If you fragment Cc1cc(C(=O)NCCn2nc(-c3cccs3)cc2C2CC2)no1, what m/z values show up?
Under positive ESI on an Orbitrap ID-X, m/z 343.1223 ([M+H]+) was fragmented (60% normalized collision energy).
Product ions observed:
	43.0177 ... 3 [C2H3O+]
	45.0333 ... 21
	68.0492 ... 10 [C4H6N+]
	70.0284 ... 14 [C3H4NO+]
	109.0393 ... 73 [C5H5N2O+]
	110.0233 ... 6 [C5H4NO2+]
	128.0339 ... 100
	150.0244 ... 3 [C7H6N2S+]
	153.0656 ... 83 [C7H9N2O2+]
	163.0322 ... 5 [C8H7N2S+]
	191.0637 ... 15 [C10H11N2S+]
